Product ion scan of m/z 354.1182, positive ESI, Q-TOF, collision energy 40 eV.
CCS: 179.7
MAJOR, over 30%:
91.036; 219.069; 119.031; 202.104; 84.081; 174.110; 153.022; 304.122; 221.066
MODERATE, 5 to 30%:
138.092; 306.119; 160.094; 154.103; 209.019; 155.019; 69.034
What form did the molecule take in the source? [M+H]+
Which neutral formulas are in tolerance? C12H15F4N5O3 (-0.5 ppm), C17H18ClF2N3O (+0.8 ppm), C10H23ClF2N3O4P (+7.5 ppm); 84 CHNOPSFCl formulas within 10 ppm
Suggest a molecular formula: C17H18ClF2N3O
To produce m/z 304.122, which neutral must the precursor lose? CF2
Rings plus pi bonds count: 9
Which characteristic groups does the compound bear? amide, benzene ring, piperidine, imidazole, aryl chloride
Structure, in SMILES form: CC1(C(=O)N2CCCCC2c2nc3cc(Cl)ccc3[nH]2)CC1(F)F
